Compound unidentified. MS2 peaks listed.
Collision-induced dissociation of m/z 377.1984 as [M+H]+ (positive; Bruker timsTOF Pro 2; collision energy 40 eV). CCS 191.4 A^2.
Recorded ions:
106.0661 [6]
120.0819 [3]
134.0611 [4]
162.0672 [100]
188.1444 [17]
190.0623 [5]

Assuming [M+H]+, what neutral mass results? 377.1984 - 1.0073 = 376.1911 Da.
Of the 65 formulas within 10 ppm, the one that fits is C22H24N4O2 (+3.2 ppm, RDBE 13).
Key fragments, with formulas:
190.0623 C9H8N3O2+, loss of C13H17N
188.1444 C13H18N+, loss of C9H7N3O2
162.0672 C8H8N3O+, loss of C14H17NO
134.0611 C8H8NO+, loss of C14H17N3O
106.0661 C7H8N+, loss of C15H17N3O2
Matched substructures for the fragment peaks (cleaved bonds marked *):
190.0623 *C(=O)Cc1c(C)[nH]c2ccnn2c1=O
188.1444 *N1c2ccccc2C2(C)CCCCC12
162.0672 *Cc1c(C)[nH]c2ccnn2c1=O
Formula C22H24N4O2 - structure Cc1[nH]c2ccnn2c(=O)c1CC(=O)N1c2ccccc2C2(C)CCCCC12.
